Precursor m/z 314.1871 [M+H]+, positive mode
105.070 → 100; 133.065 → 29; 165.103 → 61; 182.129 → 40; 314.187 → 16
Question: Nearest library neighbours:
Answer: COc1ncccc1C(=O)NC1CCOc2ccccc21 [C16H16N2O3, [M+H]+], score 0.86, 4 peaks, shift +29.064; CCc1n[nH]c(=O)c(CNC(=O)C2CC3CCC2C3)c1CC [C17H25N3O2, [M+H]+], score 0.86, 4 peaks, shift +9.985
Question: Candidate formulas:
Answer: C18H23N3O2 (+2.5 ppm), C11H20FN9O (+7.5 ppm), C15H27N3O2S (-8.2 ppm); 25 CHNOPSFCl formulas within 10 ppm
Question: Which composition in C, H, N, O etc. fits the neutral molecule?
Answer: C18H23N3O2
Question: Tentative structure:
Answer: Cc1noc(C2CCC(NC3COCc4ccccc43)CC2)n1
Question: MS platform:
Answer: Bruker timsTOF Pro 2
Question: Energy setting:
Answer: 20 eV
Question: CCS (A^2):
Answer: 182.7
